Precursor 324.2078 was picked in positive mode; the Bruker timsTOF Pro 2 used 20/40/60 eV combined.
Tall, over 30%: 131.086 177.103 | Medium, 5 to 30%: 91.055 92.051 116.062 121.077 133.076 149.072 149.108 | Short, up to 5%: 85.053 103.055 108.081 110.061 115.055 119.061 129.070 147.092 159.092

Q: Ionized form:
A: [M+H]+
Q: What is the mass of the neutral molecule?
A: 323.1998
Q: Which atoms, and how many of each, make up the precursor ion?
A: C20H26N3O+
Q: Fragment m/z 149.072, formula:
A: C8H9N2O+
Q: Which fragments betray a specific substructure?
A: 91.055 = benzyl/tropylium
Q: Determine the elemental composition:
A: C20H25N3O
Q: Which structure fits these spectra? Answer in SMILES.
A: c1ccccc1C(NCc1cccnc1N1CCOCC1)C1CC1
